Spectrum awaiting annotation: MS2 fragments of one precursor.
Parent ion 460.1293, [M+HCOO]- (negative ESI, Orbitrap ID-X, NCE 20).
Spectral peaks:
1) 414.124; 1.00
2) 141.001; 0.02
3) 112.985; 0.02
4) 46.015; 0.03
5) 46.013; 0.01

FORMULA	C19H21N5O4S
SMILES	c1(C)c(C(=O)NC(CC)CS(=O)(=O)c2ccccc2)cnn1-c1ccc(=O)[nH]n1
NAME	N-[1-(benzenesulfonyl)butan-2-yl]-5-methyl-1-(6-oxo-1,6-dihydropyridazin-3-yl)-1H-pyrazole-4-carboxamide
